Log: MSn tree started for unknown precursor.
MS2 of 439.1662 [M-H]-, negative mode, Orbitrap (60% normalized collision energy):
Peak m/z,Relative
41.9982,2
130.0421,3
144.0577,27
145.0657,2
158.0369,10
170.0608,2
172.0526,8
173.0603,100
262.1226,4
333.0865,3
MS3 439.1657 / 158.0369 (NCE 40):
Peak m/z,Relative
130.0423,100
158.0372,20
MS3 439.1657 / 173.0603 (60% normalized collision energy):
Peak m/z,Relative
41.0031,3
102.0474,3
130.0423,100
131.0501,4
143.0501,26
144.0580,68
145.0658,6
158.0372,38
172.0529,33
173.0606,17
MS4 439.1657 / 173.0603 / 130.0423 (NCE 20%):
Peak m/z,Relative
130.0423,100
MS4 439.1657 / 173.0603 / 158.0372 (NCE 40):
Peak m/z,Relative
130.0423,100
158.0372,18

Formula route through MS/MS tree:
C27H23N2O4-, minus C17H17N2O2 gives C10H6O2-
C27H23N2O4-, minus C16H14N2O2 gives C11H9O2-, minus C2H3O gives C9H6O-
C27H23N2O4-, minus C16H14N2O2 gives C11H9O2-, minus CH3 gives C10H6O2-
Q: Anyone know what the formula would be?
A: C27H24N2O4
Q: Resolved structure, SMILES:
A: Cc1cc(O)cc(C)c1C=C1C(=O)N(Cc2ccccc2)C(=O)N(Cc2ccccc2)C1=O
